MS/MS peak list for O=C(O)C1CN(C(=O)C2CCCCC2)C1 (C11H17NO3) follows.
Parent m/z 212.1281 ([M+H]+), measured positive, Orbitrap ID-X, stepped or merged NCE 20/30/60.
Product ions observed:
strong (>30%): 55.0542 83.0852 102.0546 212.1281
medium (5-30%): 55.0178
weak (<5%): 41.0386 58.0288 111.0801
